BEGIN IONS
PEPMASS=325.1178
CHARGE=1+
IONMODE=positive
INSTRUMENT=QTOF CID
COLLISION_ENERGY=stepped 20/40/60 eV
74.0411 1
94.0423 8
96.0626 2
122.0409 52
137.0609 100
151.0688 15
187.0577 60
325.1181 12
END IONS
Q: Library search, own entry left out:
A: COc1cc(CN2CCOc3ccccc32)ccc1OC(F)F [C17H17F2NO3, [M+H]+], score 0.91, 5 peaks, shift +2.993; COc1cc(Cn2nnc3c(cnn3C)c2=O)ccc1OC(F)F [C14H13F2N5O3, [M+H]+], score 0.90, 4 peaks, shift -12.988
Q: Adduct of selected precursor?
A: [M+H]+
Q: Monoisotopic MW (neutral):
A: 324.1097
Q: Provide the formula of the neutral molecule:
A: C13H16F4N2O3
Q: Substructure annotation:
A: methoxy; urea; benzene ring
Q: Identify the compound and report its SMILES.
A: COc1cc(CNC(=O)N(C)CC(F)F)ccc1OC(F)F
